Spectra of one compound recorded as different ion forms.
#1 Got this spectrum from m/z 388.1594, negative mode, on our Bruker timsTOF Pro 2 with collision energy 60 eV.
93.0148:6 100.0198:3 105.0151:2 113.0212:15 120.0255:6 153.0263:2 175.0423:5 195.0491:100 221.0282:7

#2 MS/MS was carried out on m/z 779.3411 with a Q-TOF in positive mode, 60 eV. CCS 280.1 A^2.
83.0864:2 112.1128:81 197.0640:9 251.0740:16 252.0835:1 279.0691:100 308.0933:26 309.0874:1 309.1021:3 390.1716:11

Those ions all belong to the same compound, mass 389.1667 from 388.1594 as [M-H]-; 389.1669 from 779.3411 as [2M+H]+.
Formula: C19H21F2N5O2
Fragments: from the [2M+H]+ precursor, 279.0691 C12H9F2N4O2+, 251.0740 C11H9F2N4O+, 112.1128 C7H14N+
Smiles: O=C(Nc1nc(-c2c(F)cccc2F)n[nH]1)C1CC(=O)N(C2CCCCC2)C1
